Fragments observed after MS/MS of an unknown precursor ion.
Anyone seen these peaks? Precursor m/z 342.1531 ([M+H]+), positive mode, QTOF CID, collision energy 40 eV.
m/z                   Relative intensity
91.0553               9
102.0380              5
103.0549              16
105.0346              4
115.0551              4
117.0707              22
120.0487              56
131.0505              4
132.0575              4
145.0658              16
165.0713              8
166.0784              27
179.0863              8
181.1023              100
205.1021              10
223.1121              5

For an [M+H]+ ion, the uncharged species has mass 342.1531 - 1.0073 = 341.1458 Da.
Elemental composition C20H23NO2S (+2.6 ppm, RDBE 10), picked from 48 formulas within 10 ppm.
Formulas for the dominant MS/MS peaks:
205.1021 C16H13+, loss of C4H11NO2S
181.1023 C14H13+, loss of C6H11NO2S
145.0658 C10H9O+, loss of C10H15NOS
120.0487 C4H10NOS+, loss of C16H14O
117.0707 C9H9+, loss of C11H15NO2S
103.0549 C8H7+, loss of C12H17NO2S
91.0553 C7H7+, loss of C13H17NO2S; benzyl/tropylium
The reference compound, O=C(CC(Cc1ccccc1)c1ccccc1)N1CCS(=O)CC1, has the formula C20H23NO2S.
